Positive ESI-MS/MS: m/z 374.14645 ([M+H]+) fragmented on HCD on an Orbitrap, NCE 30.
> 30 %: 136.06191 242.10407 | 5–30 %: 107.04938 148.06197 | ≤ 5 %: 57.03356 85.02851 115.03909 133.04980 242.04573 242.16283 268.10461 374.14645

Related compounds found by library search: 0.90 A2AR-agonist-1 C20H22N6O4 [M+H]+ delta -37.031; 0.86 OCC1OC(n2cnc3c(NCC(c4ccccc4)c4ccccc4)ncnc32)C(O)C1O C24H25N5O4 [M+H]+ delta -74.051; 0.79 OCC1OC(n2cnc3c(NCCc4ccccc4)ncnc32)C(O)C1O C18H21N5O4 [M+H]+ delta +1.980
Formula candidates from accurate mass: C12H22F3N5O3S (-1.0 ppm), C17H19N5O5 (+1.5 ppm), C14H26ClF2N3O2S (-2.8 ppm), C15H24FN5OS2 (-3.9 ppm); 41 CHNOPSFCl formulas within 5 ppm
Determine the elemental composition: C17H19N5O5
Assigned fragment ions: 242.10407 C12H12N5O+; 148.06197 C6H6N5+; 136.06191 C5H6N5+; 107.04938 C7H7O+
So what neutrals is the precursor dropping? C5H8O4 (an anhydropentose) to 242.10407
Which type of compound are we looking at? Nucleosides, nucleotides, and analogues / Purine nucleosides
Natural-product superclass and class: Carbohydrates; Nucleosides; Purine nucleos(t)ides
Resolved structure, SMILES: OCC1OC(n2cnc3c(NCc4ccc(O)cc4)ncnc32)C(O)C1O
Which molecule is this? N6-(4-Hydroxybenzyl)-adenosine
Natural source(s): Solanum lycopersicum, Gastrodia elata
